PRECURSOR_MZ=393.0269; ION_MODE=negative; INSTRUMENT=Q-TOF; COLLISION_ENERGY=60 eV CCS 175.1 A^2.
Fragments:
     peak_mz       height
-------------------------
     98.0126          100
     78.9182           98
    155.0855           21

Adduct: [M+HCOO]-. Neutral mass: 348.0285. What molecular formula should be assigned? C13H15BrF2N2O2. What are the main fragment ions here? 98.0126 C3H2N2O2-, 78.9182 Br-. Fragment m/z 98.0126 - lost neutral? C11H14BrF2O2. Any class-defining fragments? 78.9182 = bromide. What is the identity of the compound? 2-[1-(2-bromo-4,5-difluorophenyl)-N-(2-methylpropyl)formamido]acetamide. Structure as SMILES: CC(C)CN(CC(N)=O)C(=O)c1cc(F)c(F)cc1Br.
